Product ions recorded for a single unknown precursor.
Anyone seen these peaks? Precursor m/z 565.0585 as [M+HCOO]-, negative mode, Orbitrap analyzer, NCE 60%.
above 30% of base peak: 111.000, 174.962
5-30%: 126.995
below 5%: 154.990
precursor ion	C21H18ClF4N4O6S-
formula	C20H17ClF4N4O4S
class	Oxadiazoles
groups	amide, sulfonamide, benzene ring, trifluoromethyl, aryl fluoride, aryl chloride
smiles	NC(=O)C(CCC(F)(F)F)N(Cc1ccc(-c2ncon2)cc1F)S(=O)(=O)c1ccc(Cl)cc1
name	Avagacestat
